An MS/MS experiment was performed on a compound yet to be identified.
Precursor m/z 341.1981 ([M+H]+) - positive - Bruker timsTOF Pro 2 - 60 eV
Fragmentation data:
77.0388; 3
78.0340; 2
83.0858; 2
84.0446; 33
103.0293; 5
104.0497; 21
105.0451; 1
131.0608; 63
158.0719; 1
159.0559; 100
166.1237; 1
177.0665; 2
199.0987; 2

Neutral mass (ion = [M+H]+): 341.1981 - 1.0073 = 340.1908 Da.
How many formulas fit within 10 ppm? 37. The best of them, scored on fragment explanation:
C10H26FN8O2P +2.3 ppm, 60%
C19H24N4O2 +2.6 ppm, 100%
C14H25ClN8 +5.2 ppm, 83%
C12H21FN10O +7.2 ppm, 98%
Fragment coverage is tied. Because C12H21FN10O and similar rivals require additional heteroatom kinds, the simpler C19H24N4O2 is chosen (+2.6 ppm; RDBE 10).
Annotated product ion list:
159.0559 C9H7N2O+, loss of C10H18N2O
131.0608 C8H7N2+, loss of C11H18N2O2
104.0497 C7H6N+, loss of C12H19N3O2
103.0293 C6H3N2+, loss of C13H22N2O2
84.0446 C4H6NO+, loss of C15H19N3O
Substructures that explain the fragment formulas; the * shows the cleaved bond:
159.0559 *C(=O)c1cn2c(C)cccc2n1
131.0608 *c1cn2c(C)cccc2n1
84.0446 *C1CC(=O)N(*)C1
The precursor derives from N-(1-cyclohexyl-5-oxopyrrolidin-3-yl)-5-methylimidazo[1,2-a]pyridine-2-carboxamide (C19H24N4O2), SMILES Cc1cccc2nc(C(=O)NC3CC(=O)N(C4CCCCC4)C3)cn12.
